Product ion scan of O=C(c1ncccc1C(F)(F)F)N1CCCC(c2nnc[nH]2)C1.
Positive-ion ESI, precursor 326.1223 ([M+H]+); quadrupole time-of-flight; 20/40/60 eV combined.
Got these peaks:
strong [30-100%]: [326.123 [C14H15F3N5O+],146.022 [C6H3F3N+]]
medium [5-30%]: [306.116 [C14H14F2N5O+],174.017 [C7H3F3NO+],136.088,126.016,124.088]
weak [0-5%]: [121.064,108.056]
Ion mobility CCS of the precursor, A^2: 163.7
